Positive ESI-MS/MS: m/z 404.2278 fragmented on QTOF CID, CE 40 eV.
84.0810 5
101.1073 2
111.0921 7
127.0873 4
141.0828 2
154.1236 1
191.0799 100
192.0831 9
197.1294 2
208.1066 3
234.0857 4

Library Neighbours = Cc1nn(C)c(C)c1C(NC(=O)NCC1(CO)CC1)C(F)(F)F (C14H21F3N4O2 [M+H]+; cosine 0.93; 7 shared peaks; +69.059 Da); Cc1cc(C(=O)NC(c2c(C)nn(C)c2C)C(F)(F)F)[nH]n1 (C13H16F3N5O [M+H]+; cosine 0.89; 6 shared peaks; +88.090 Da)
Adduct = [M+H]+
Neutral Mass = 403.2195
Formula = C18H28F3N5O2
Fragments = 234.0857 C9H11F3N3O+; 208.1066 C8H13F3N3+; 191.0799 C8H10F3N2+; 127.0873 C6H11N2O+; 111.0921 C6H11N2+; 84.0810 C5H10N+
Smiles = Cc1nn(C)c(C)c1C(NC(=O)NC1CCN(C(=O)C(C)C)CC1)C(F)(F)F
